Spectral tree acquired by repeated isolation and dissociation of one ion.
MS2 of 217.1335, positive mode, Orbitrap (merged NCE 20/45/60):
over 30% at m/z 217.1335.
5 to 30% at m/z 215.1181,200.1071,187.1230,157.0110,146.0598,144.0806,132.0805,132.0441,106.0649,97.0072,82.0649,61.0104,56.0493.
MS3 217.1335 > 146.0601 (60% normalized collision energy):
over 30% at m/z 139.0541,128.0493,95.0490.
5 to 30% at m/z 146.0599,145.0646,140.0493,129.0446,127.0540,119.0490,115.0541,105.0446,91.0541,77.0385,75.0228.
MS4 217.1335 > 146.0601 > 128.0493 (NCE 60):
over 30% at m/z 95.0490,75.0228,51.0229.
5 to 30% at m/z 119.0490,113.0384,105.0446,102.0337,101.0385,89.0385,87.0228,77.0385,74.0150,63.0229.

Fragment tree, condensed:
C13H17N2O+ -(C4H9N)-> C9H8NO+ -(H2O)-> C9H6N+
Q: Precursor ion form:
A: [M+H]+
Q: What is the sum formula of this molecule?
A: C13H16N2O
Q: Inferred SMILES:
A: O=C1Nc2ccccc2CC12CCNCC2
